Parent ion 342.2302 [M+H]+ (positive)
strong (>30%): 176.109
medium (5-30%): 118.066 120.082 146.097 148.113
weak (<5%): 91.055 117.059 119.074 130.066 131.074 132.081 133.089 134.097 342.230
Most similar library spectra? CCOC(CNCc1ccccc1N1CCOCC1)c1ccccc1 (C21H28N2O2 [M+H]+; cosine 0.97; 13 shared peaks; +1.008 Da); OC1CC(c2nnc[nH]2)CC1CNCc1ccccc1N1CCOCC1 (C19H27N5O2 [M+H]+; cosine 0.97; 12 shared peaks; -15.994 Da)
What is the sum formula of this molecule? C19H27N5O
Key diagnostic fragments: 91.055 = benzyl/tropylium
Structure, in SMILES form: CCc1nc2n(n1)CC(NCc1ccccc1N1CCOCC1)CC2
Structure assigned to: 2-ethyl-N-{[2-(morpholin-4-yl)phenyl]methyl}-5H,6H,7H,8H-[1,2,4]triazolo[1,5-a]pyridin-6-amine
MS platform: Bruker timsTOF Pro 2
Collision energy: 20/40/60 eV combined
Collision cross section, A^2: 177.8
